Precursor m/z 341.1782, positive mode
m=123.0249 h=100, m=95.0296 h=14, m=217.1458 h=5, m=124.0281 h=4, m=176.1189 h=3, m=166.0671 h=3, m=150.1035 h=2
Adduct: [M+H]+
Neutral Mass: 340.1699
Formula: C19H21FN4O
Precursor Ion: C19H22FN4O+
Smiles: O=C(c1ccc(F)cc1)N1CCN(c2ncc3c(n2)CCCC3)CC1
Instrument: Bruker timsTOF Pro 2
Collision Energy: 40 eV
Ccs: 178.7
